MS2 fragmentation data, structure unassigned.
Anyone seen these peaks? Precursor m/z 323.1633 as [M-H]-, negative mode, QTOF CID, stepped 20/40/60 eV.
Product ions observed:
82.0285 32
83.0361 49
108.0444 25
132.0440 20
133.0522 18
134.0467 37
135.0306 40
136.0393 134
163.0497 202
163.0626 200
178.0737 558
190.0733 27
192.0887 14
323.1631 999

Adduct [M-H]- -> M = 323.1633 + 1.0073 = 324.1706 Da
A 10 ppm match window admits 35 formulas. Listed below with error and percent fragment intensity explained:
C14H21FN6O2 -1.3 ppm, 100%
C9H22ClFN10 +1.3 ppm, 92%
C17H20N6O +2.2 ppm, 100%
C17H28N2S2 +3.7 ppm, 87%
C14H24N6OS -8.2 ppm, 100%
Tied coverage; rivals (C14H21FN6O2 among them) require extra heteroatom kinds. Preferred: C17H20N6O, +2.2 ppm, RDBE 11.
Diagnostic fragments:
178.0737 C7H8N5O-, loss of C10H11N
163.0626 C7H7N4O-, loss of C10H12N2
163.0497 C6H5N5O-, loss of C11H14N
134.0467 C5H4N5-, loss of C12H15NO
It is 5-(methoxymethyl)-N-[(1,2,3,4-tetrahydroquinolin-2-yl)methyl]-[1,2,4]triazolo[1,5-a]pyrimidin-7-amine, C17H20N6O; SMILES string C1Cc2ccccc2NC1CNc1cc(COC)nc2ncnn12.
